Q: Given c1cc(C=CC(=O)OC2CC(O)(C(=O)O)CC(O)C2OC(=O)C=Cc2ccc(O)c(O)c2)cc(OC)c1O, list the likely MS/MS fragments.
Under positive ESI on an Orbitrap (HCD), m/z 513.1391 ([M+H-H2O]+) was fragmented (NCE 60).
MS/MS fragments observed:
89.0382 11
117.0332 32
135.0437 21
145.0280 100
163.0386 74
177.0543 36
